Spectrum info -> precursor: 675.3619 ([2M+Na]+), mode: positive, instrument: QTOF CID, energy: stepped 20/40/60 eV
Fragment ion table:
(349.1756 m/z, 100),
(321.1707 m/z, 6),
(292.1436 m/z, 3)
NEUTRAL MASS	326.1855
FORMULA	C17H22N6O
